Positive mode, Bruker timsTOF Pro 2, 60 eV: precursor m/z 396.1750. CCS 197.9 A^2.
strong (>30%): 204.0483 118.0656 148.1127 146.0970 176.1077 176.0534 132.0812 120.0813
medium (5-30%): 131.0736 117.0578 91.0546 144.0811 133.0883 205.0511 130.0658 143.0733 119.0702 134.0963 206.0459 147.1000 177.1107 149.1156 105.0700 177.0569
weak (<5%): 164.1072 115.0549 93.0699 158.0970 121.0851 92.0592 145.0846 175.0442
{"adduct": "[M+H]+", "candidate_formulas": "C13H27FN7O2PS (+2.2 ppm), C22H25N3O2S (+2.5 ppm), C14H24ClF2N7O2 (+7.4 ppm); 98 CHNOPSFCl formulas within 10 ppm", "formula": "C22H25N3O2S", "precursor_ion": "C22H26N3O2S+", "name": "3,4,6-trimethyl-N-{[2-(morpholin-4-yl)phenyl]methyl}thieno[2,3-b]pyridine-2-carboxamide", "smiles": "Cc1cc(C)c2c(C)c(C(=O)NCc3ccccc3N3CCOCC3)sc2n1"}
